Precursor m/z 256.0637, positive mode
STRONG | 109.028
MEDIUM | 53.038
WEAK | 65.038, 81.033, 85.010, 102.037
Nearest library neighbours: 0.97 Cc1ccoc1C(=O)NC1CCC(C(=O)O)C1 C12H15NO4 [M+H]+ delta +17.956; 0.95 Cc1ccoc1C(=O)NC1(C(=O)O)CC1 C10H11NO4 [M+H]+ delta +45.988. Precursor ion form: [M+H]+. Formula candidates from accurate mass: C11H13NO4S (-0.4 ppm), C9H7F2N5O2 (-1.4 ppm), C10H11FN3O2P (-3.4 ppm); 11 CHNOPSFCl formulas within 5 ppm. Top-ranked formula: C11H13NO4S. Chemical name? 3-(3-Methylfuran-2-carboxamido)tetrahydrothiophene-3-carboxylic acid. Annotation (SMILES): Cc1ccoc1C(=O)NC1(C(=O)O)CCSC1. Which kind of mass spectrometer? Orbitrap ID-X. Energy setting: 60% (normalized).
